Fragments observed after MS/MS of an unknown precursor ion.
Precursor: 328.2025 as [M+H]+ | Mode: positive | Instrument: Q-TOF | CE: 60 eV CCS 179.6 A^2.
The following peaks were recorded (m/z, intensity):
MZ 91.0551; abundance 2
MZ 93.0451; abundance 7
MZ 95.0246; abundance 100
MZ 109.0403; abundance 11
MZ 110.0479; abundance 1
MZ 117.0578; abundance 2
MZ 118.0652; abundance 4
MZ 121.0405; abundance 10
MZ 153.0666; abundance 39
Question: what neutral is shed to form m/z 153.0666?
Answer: C12H17N
Question: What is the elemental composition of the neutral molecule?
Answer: C19H25N3O2
Question: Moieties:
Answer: amide, methoxy, benzene ring, pyrazole
Question: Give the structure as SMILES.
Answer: COCCn1ccc(C(=O)N2CC(C(C)(C)C)c3ccccc32)n1
